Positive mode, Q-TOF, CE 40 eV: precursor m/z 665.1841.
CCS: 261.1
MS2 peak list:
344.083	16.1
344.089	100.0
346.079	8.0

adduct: [2M+Na]+
neutral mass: 321.0970
formula: C15H19N3OS2
rdbe: 8
